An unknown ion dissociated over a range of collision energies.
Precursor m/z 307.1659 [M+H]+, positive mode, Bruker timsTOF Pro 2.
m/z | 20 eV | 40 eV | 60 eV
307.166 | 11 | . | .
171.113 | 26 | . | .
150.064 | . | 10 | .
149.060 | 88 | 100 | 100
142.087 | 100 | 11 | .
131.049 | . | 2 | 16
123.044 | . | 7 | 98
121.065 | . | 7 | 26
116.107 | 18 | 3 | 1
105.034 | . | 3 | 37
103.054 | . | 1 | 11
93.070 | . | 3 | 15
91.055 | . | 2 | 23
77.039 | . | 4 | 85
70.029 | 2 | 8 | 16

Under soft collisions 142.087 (C7H12NO2+) leads; under hard collisions 149.060 (C9H9O2+) leads.
{"fragments": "171.113 C8H15N2O2+, 149.060 C9H9O2+, 142.087 C7H12NO2+, 131.049 C9H7O+, 123.044 C7H7O2+, 121.065 C8H9O+, 116.107 C6H14NO+, 105.034 C7H5O+", "formula": "C16H22N2O4", "smiles": "CCC1CN(C(=O)NCc2ccc3c(c2)OCCO3)CCO1"}
